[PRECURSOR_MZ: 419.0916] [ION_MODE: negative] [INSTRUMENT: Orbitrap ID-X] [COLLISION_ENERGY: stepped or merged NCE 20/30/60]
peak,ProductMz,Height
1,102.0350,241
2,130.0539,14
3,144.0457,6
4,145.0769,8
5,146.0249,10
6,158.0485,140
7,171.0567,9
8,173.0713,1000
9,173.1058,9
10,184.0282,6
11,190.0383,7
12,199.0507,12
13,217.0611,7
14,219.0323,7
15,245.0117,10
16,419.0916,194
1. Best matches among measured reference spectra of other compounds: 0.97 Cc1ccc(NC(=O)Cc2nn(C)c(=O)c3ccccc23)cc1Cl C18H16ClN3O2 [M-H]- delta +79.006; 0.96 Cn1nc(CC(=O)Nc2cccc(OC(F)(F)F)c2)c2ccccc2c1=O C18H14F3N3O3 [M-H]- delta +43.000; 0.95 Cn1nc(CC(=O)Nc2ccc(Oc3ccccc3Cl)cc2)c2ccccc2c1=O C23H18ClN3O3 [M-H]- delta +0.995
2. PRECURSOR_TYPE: [M-H]-
3. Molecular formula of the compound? C22H17ClN4O3
4. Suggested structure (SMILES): n1(C)nc(CC(=O)Nc2ccc(Oc3ccncc3)c(Cl)c2)c2ccccc2c1=O
